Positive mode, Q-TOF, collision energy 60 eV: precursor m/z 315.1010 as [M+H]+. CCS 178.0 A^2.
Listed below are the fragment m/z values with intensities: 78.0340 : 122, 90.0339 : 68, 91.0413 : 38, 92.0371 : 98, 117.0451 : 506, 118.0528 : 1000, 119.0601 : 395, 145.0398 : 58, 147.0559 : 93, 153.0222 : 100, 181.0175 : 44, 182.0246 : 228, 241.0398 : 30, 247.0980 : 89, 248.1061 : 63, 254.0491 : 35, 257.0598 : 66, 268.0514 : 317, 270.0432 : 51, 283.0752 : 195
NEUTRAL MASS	314.0934
PRECURSOR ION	C16H16ClN4O+
FRAGMENTS	283.0752 C15H12ClN4+, 247.0980 C15H11N4+, 182.0246 C8H7ClN2O+, 153.0222 C7H6ClN2+, 147.0559 C8H7N2O+, 119.0601 C7H7N2+, 118.0528 C7H6N2+, 117.0451 C7H5N2+
FORMULA	C16H15ClN4O
RDBE	11
GROUPS	amide, aniline nitrogen, benzene ring, pyridine, imidazole, aryl chloride
SMILES	CN(C)c1ccc(Cl)cc1NC(=O)c1ccc2nccn2c1
